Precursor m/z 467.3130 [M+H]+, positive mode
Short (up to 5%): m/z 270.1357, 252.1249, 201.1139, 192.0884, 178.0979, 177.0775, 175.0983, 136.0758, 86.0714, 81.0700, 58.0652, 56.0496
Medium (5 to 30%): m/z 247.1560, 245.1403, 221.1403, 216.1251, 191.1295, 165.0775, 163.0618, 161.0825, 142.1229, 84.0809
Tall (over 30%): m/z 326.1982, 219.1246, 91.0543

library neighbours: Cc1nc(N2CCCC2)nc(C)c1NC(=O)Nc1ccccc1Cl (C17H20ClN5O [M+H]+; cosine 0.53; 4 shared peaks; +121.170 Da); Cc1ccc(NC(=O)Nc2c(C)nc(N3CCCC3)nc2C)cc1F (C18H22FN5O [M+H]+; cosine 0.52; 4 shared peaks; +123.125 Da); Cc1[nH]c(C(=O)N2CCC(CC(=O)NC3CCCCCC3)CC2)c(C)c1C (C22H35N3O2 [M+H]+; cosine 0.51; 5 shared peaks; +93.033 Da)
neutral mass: 466.3056
candidate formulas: C26H38N6O2 (+0.2 ppm), C23H47O7P (-0.5 ppm), C23H39FN6O3 (-2.2 ppm), C24H51O2PS2 (-2.3 ppm), C19H43FN8S2 (+4.5 ppm); 36 CHNOPSFCl formulas within 5 ppm
formula: C26H38N6O2
smiles: CC(C)CNc1nc(N2CCN(CC3CCCOC3)CC2)ncc1C(=O)NCc1ccccc1
instrument: Orbitrap ID-X
collision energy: NCE 60%
